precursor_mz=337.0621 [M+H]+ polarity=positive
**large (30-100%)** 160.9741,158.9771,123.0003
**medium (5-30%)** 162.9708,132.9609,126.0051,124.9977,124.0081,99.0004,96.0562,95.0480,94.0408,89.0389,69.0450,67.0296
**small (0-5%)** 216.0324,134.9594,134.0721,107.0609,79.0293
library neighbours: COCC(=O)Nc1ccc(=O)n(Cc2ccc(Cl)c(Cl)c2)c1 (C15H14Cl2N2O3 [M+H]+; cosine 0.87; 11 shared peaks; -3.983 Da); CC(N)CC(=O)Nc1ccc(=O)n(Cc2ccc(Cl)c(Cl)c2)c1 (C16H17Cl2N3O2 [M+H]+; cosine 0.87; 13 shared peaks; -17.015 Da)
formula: C15H14Cl2N4O
precursor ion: C15H15Cl2N4O+
fragments: 158.9771 C7H5Cl2+; 124.0081 C7H5Cl+; 123.0003 C7H4Cl+; 96.0562 C4H6N3+; 89.0389 C7H5+
groups: amide, benzene ring, aryl chloride
smiles: N(Cc1ccc(Cl)c(Cl)c1)(C(=O)c1nccnc1N)C1CC1
instrument: Bruker timsTOF Pro 2
collision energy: 60 eV
ccs: 179.0
